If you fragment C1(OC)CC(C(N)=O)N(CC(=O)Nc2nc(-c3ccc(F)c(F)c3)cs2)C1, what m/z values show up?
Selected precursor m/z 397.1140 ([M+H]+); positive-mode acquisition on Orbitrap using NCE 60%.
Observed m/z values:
m/z:53.039, intensity:0.03, ann:C4H5+;
m/z:68.049, intensity:0.54, ann:C4H6N+;
m/z:80.049, intensity:0.83, ann:C5H6N+;
m/z:82.065, intensity:0.02, ann:C5H8N+;
m/z:84.044, intensity:0.09, ann:C4H6NO+;
m/z:100.076, intensity:1.00, ann:C5H10NO+;
m/z:108.044, intensity:0.64, ann:C6H6NO+;
m/z:112.076, intensity:0.11, ann:C6H10NO+;
m/z:140.071, intensity:0.40, ann:C7H10NO2+;
m/z:171.008, intensity:0.03;
m/z:198.018, intensity:0.02, ann:C9H6F2NS+;
m/z:213.029, intensity:0.33;
m/z:225.030, intensity:0.09;
m/z:239.009, intensity:0.03, ann:C10H5F2N2OS+
